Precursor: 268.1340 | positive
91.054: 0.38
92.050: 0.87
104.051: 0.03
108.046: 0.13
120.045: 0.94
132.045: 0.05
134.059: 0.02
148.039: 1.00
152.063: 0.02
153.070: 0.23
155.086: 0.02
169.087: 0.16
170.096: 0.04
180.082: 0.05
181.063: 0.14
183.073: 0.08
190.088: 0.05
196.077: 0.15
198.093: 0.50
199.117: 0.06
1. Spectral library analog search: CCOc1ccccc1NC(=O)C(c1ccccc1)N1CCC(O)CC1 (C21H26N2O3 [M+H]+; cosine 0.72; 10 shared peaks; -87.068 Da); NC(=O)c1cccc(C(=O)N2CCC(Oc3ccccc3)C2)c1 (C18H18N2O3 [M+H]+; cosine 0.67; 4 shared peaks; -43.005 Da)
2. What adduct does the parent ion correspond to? [M+H-CH3OH]+
3. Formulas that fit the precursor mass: C13H24F3NOS (-0.4 ppm), C18H21NO3 (+2.7 ppm), C13H27F2NS2 (-7.9 ppm); 25 CHNOPSFCl formulas within 10 ppm
4. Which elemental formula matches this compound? C18H21NO3
5. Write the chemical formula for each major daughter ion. 148.039 C8H6NO2+, 120.045 C7H6NO+, 92.050 C6H6N+
6. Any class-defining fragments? 91.054 = benzyl/tropylium
7. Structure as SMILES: CCCOc1ccccc1NC(=O)C(OC)c1ccccc1
8. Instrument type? Bruker timsTOF Pro 2
9. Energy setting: 40 eV
